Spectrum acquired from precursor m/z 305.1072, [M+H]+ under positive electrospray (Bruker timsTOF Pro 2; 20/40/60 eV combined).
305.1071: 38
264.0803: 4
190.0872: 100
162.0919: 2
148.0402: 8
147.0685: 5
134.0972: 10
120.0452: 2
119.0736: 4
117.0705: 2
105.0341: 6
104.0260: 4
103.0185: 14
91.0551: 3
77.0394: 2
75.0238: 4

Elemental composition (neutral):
C14H16N4O2S
Substructure-indicative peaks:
105.0341 = benzoyl, 77.0394 = phenyl
Deduced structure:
Cc1nsc(NC(=O)c2ccc(C(=O)NC(C)C)cc2)n1
